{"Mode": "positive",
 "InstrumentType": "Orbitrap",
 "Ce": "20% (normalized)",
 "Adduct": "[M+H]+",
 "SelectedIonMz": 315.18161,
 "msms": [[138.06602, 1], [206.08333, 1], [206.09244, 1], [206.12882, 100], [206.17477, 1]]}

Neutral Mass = 314.1743
Precursor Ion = C17H23N4O2+
Fragments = 206.12882 C11H16N3O+
Formula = C17H22N4O2
Rdbe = 9
Groups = methoxy; pyridine; piperidine
Smiles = n1cccc(C)c1OCC1CCN(c2nccnc2OC)CC1
